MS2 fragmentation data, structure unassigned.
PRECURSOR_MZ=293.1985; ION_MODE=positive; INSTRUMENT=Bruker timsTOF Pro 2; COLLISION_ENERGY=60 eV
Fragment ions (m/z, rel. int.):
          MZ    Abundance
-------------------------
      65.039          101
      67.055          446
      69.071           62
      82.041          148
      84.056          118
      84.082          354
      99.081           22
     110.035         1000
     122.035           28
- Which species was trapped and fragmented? [M+H]+
- What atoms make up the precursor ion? C15H25N4O2+
- What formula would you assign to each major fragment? 110.035 C4H4N3O+, 84.082 C5H10N+, 67.055 C5H7+
- What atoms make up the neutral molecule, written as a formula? C15H24N4O2
- Rings/DBs: 6
- Propose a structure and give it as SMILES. c1c(NC(=O)NC2(COC)CCC2)cnn1C(C)C1CC1
- Compound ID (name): 1-[1-(1-cyclopropylethyl)-1H-pyrazol-4-yl]-3-[1-(methoxymethyl)cyclobutyl]urea
